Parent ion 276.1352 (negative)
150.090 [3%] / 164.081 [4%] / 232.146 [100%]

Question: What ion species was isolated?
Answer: [M-H]-
Question: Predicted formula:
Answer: C14H19N3O3
Question: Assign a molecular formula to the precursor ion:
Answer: C14H18N3O3-
Question: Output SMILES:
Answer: Cn1nccc1C(NC(=O)C1CCC=CCC1)C(=O)O
Question: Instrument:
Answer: Bruker timsTOF Pro 2
Question: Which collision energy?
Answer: 20 eV
Question: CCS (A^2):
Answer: 245.2
